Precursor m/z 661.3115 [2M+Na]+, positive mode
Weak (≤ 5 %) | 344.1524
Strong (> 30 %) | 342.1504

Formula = C18H25NO2S
Fragments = 342.1504 C18H25NNaO2S+
Instrument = Bruker timsTOF Pro 2
Collision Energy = 40 eV
Ccs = 262.8
